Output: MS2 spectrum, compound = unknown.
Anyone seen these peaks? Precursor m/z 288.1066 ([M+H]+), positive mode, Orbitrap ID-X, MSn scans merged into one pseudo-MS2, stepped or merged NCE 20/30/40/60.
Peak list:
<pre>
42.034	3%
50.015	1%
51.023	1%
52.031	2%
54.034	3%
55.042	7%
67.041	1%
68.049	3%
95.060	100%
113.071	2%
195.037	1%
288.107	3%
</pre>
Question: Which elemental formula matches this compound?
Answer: C11H12F3N5O
Question: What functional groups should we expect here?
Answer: amide; pyrazole; trifluoromethyl
Question: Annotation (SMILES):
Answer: Cn1ccc(CNC(=O)c2cc(C(F)(F)F)n(C)n2)n1
